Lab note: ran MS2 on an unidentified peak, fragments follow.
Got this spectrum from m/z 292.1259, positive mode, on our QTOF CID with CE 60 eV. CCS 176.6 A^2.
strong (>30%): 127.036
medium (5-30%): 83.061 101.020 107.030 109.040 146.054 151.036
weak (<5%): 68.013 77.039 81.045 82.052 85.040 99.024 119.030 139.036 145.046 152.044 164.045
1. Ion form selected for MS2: [M+H]+
2. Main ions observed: 152.044 C9H6F2+, 151.036 C9H5F2+, 127.036 C7H5F2+, 109.040 C5H5N2O+, 83.061 C4H7N2+
3. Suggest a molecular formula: C15H15F2N3O
4. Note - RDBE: 9
5. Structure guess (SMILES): c1(F)ccc(F)c(C(NC(=O)c2cn[nH]c2C)C2CC2)c1
